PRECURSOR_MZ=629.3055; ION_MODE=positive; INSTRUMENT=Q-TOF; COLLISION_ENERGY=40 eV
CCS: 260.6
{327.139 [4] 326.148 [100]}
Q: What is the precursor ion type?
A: [2M+Na]+
Q: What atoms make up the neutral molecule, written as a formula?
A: C16H21N3O3
Q: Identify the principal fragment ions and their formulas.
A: 326.148 C16H21N3NaO3+
